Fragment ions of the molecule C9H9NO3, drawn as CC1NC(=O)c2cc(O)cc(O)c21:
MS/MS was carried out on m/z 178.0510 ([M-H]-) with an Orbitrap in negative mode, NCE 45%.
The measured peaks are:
41.998 | 8
91.055 | 8
134.061 | 10
136.016 | 5
136.040 | 6
162.020 | 100
163.028 | 48
178.051 | 26
